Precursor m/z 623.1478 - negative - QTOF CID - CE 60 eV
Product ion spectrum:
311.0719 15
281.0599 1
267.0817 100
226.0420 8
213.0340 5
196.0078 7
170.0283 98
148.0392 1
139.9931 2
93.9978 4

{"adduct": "[2M-H]-", "formula": "C13H16N2O5S", "smiles": "CNS(=O)(=O)c1ccc(C(=O)N2CCC(C(=O)O)C2)cc1", "name": "1-[4-(methylsulfamoyl)benzoyl]pyrrolidine-3-carboxylic acid"}
